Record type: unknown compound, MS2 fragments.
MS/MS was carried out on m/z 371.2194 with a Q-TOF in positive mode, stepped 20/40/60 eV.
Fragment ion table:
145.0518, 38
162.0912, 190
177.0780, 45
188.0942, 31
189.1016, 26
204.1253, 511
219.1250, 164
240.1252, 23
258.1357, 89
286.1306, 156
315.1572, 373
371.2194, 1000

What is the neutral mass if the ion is [M+H]+? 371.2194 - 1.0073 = 370.2121 Da.
Of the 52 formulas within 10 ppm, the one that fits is C19H26N6O2 (+1.1 ppm, RDBE 10).
Here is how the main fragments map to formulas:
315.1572 C15H19N6O2+, loss of butene (C4H8)
286.1306 C14H16N5O2+, loss of C5H11N
258.1357 C13H16N5O+, loss of C6H11NO
219.1250 C11H15N4O+, loss of C8H12N2O
204.1253 C10H14N5+, loss of C9H13NO2
Fragmentation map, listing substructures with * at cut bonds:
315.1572 *N1CC(C(=O)Nc2cc(C(C)C)nn2-c2ncccn2)CC1=O
286.1306 *C(=O)CC(*)C(=O)Nc1cc(C(C)C)nn1-c1ncccn1
204.1253 *Nc1cc(C(C)C)nn1-c1ncccn1
The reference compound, CC(C)c1cc(NC(=O)C2CC(=O)N(C(C)(C)C)C2)n(-c2ncccn2)n1, has the formula C19H26N6O2.
